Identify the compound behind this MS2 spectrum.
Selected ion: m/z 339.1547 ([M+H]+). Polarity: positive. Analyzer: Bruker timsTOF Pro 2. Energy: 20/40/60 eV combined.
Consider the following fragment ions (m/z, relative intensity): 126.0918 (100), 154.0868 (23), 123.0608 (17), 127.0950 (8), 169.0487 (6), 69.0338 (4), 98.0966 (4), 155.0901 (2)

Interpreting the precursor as [M+H]+ gives M = 339.1547 - 1.0073, i.e. 338.1474 Da.
52 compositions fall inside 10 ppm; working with C17H23FN2O2S (+2.9 ppm; RDBE 7).
Working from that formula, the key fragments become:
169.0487 C9H10FS+, loss of C8H14N2O2
154.0868 C8H12NO2+, loss of C9H12FNS
126.0918 C7H12NO+, loss of C10H12FNOS
123.0608 C8H8F+, loss of C9H16N2O2S
69.0338 C4H5O+, loss of C13H19FN2OS
Fragments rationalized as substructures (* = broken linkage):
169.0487 *Cc1ccc(F)cc1CSC
154.0868 *C(=O)C(CC)N1CCCC1=O
126.0918 *C(CC)N1CCCC1=O
123.0608 *Cc1ccc(F)cc1C*
Compound: CCC(C(=O)NCc1ccc(F)cc1CSC)N1CCCC1=O; Formula: C17H23FN2O2S
